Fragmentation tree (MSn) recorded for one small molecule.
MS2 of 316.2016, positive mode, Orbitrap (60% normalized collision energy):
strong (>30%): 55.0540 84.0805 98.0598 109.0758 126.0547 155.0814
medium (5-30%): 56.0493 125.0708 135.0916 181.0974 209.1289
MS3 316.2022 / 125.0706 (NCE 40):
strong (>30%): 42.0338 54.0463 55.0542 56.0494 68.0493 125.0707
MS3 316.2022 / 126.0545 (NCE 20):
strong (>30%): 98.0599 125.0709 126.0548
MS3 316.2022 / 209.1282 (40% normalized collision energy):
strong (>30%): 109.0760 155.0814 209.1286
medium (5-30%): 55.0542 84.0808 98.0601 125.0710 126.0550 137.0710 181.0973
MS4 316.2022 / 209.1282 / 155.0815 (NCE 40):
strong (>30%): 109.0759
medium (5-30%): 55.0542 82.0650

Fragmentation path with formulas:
C18H26N3O2+, minus C12H17NO gives C6H9N2O+
C18H26N3O2+, minus C12H18N2 gives C6H8NO2+
C18H26N3O2+, minus C7H9N gives C11H17N2O2+, minus C4H6 gives C7H11N2O2+
ADDUCT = [M+H]+
FORMULA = C18H25N3O2
SMILES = CN(c1ccccc1)C1CCN(C(=O)C2CCNC(=O)C2)CC1
